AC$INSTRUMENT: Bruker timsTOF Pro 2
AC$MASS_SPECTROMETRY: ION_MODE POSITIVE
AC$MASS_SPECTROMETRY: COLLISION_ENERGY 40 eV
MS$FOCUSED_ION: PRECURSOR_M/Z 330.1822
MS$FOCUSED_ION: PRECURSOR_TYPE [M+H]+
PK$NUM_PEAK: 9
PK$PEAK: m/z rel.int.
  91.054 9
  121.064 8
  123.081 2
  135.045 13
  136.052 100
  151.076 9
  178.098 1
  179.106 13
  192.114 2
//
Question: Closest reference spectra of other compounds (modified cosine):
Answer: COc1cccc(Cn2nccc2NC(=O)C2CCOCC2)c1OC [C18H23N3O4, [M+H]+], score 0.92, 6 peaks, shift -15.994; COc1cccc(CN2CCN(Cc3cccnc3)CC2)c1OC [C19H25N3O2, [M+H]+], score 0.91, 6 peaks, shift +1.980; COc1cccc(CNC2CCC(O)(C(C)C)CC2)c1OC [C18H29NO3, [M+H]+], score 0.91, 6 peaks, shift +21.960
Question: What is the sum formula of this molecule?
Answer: C18H23N3O3
Question: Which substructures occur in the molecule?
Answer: methoxy; benzene ring; pyridine; morpholine
Question: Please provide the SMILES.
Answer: COc1cccc(CNc2ccc(N3CCOCC3)cn2)c1OC
Question: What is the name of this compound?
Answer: N-[(2,3-dimethoxyphenyl)methyl]-5-(morpholin-4-yl)pyridin-2-amine
